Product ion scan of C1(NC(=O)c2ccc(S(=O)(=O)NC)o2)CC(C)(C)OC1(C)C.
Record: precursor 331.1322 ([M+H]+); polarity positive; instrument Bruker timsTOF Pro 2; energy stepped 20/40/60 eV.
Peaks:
- W (0-5%): 68.0501 [C4H6N+] / 78.0016 [CH4NOS+] / 79.0550 [C6H7+] / 107.0860 [C8H11+] / 111.0084 / 175.1124
- M (5-30%): 81.0707 [C6H9+] / 96.0449 [C5H6NO+] / 124.0402 [C6H6NO2+] / 127.1125 [C8H15O+] / 173.9864 [C5H4NO4S+] / 205.0285 / 273.0913 [C11H17N2O4S+] / 275.0704 [C10H15N2O5S+]
- S (30-100%): 109.1019 [C8H13+] / 188.0021 [C6H6NO4S+] / 257.0599 [C10H13N2O4S+] / 313.1223 [C14H21N2O4S+] / 331.1328 [C14H23N2O5S+]
